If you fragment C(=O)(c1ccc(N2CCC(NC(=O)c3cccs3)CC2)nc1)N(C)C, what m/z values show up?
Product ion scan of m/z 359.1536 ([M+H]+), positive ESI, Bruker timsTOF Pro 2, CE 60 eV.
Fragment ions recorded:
72.0444	172	C3H6NO+
78.0338	123	C5H4N+
82.9949	71	C4H3S+
105.0452	56	C6H5N2+
106.0289	187	C6H4NO+
110.9901	999	C5H3OS+
133.0401	166	C7H5N2O+
135.0557	451	C7H7N2O+
149.0716	198	C8H9N2O+
161.0711	104	C9H9N2O+
178.0981	370	C9H12N3O+
204.1136	91	C11H14N3O+
